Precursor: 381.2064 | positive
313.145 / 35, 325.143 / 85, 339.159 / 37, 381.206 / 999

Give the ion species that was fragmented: [M+H]+
Candidate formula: C24H28O4
Give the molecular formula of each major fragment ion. 339.159 C21H23O4+; 325.143 C20H21O4+; 313.145 C19H21O4+
Class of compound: Coumarins and derivatives / Pyranocoumarins
Library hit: Clausarin
SMILES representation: C=CC(C)(C)c1cc2c(O)c3c(c(C(C)(C)C=C)c2oc1=O)OC(C)(C)C=C3
Taxa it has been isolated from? Clausena excavata, Citrus trifoliata, Citrus maxima, among others
Instrument: Orbitrap ID-X
Energy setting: 20% (normalized)
